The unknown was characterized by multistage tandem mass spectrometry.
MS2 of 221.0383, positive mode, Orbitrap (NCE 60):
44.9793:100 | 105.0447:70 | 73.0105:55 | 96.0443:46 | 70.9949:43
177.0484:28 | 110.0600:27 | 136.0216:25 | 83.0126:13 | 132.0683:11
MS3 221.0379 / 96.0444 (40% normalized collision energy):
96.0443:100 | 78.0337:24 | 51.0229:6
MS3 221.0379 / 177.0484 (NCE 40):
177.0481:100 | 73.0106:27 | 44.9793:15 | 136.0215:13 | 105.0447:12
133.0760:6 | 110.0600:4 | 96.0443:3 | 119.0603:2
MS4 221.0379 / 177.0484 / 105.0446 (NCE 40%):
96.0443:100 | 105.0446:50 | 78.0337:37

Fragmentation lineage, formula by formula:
C10H9N2O2S+, minus CO2 gives C9H9N2S+
- Selected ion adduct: [M+H]+
- What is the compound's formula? C10H8N2O2S
- Elucidated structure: Cc1nc(-c2ccccn2)sc1C(=O)O
